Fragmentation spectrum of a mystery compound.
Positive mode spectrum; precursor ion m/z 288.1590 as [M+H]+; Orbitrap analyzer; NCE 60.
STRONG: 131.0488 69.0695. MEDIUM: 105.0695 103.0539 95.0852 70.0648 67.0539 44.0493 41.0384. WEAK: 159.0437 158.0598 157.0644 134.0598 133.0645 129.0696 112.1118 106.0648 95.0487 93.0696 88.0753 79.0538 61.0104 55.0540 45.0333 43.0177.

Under [M+H]+, neutral M equals 288.1590 - 1.0073 = 287.1517 Da.
Formula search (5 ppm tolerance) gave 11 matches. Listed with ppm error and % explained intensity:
C17H21NO3 -1.5 ppm, 100%
C8H23FN5O3P -1.8 ppm, 85%
C11H22N5O2P +2.1 ppm, 65%
C10H18FN7O2 +3.9 ppm, 66%
We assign C17H21NO3, which fits the MS/MS peaks best (-1.5 ppm; RDBE = 8).
So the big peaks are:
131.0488 C9H7O+, loss of C8H15NO2
105.0695 C8H9+, loss of C9H13NO3
70.0648 C4H8N+, loss of C13H14O3
69.0695 C5H9+, loss of C12H13NO3
67.0539 C5H7+, loss of C12H15NO3
44.0493 C2H6N+, loss of C15H16O3
41.0384 C3H5+, loss of C14H17NO3
Substructure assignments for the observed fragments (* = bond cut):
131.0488 *Cc1coc2ccccc12
The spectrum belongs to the C17H21NO3 compound CC1CC(NC(=O)Cc2coc3ccccc23)CC(C)O1.
